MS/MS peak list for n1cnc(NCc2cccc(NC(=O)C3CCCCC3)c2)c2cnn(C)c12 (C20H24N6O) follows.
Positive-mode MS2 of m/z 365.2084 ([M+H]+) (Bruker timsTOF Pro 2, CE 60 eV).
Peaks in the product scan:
mz,intensity,formula
106.066,100,C7H8N+
91.055,66,C7H7+
81.071,53,C6H9+
79.056,40,C6H7+
129.071,33,
108.082,32,C7H10N+
83.087,28,C6H11+
105.071,24,
77.040,20,C6H5+
147.094,19,C9H11N2+
134.061,14,C8H8NO+
128.064,13,
93.058,11,C6H7N+
109.066,11,C7H9O+
131.087,11,
130.070,11,
